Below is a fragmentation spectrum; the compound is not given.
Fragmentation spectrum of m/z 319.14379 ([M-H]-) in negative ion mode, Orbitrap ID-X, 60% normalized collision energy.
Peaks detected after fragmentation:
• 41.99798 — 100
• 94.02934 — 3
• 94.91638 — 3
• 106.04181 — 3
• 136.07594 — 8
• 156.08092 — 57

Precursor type [M-H]-; M(neutral) = 319.14379 + 1.0073 = 320.1511 Da.
There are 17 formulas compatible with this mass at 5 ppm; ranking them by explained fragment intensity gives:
C13H17FN8O +0.4 ppm, 98%
C10H18F2N8O2 -3.2 ppm, 98%
C20H20N2O2 -4.4 ppm, 98%
C15H20F4N2O -0.3 ppm, 66%
Rather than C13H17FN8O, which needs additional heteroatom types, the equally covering C20H20N2O2 is selected (-4.4 ppm, RDBE 12).
So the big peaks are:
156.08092 C11H10N-, loss of C9H9NO2
136.07594 C8H10NO-, loss of C12H9NO
41.99798 CNO-, loss of C19H19NO; cyanate
Assign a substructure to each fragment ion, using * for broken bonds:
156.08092 *C(c1ccccc1)n1cccc1
136.07594 *NCCc1ccc(O)cc1
The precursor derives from N-[2-(4-hydroxyphenyl)ethyl]-2-phenyl-2-(1H-pyrrol-1-yl)acetamide (C20H20N2O2), SMILES c1cccc(C(C(=O)NCCc2ccc(O)cc2)n2cccc2)c1.
